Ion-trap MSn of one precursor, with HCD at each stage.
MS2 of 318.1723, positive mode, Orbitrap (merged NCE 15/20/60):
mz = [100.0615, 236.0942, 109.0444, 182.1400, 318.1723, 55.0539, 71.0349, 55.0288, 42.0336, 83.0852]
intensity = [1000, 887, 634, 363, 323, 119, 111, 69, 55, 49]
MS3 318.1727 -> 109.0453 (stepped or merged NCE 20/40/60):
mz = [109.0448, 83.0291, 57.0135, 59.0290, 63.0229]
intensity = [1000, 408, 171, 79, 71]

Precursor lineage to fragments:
C16H21FN5O+ -(C9H15N5O)-> C7H6F+
{"adduct": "[M+H]+", "formula": "C16H20FN5O", "smiles": "O=C(Cc1ccc(F)cc1)NCc1nnnn1C1CCCCC1"}
